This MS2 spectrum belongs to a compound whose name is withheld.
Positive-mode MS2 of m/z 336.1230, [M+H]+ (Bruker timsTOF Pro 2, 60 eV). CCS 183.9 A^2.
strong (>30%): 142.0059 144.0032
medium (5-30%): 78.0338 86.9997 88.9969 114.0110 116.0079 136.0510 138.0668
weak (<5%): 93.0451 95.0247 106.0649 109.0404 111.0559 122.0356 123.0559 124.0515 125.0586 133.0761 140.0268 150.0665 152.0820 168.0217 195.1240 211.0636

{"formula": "C15H18ClN5O2", "smiles": "COc1cc(N2CCN(C(=O)c3cc(Cl)cn3C)CC2)ncn1", "name": "4-[4-(4-chloro-1-methyl-1H-pyrrole-2-carbonyl)piperazin-1-yl]-6-methoxypyrimidine"}
